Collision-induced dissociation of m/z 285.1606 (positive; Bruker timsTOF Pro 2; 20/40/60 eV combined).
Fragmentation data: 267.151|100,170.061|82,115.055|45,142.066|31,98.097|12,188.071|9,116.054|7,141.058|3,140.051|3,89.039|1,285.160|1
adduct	[M+H]+
formula	C17H20N2O2
groups	amide; alcohol; benzene ring; pyridine; piperidine
smiles	Cc1ccc2cccc(C(=O)N3CCCCC3CO)c2n1
